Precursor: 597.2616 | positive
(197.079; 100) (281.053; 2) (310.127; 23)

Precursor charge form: [2M+Na]+. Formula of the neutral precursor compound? C13H21NO6. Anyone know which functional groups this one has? carboxylic acid, amide, morpholine. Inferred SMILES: CC(OCC1CCCO1)C(=O)N1CCOCC1C(=O)O. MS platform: Bruker timsTOF Pro 2. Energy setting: 60 eV. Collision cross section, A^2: 225.0.
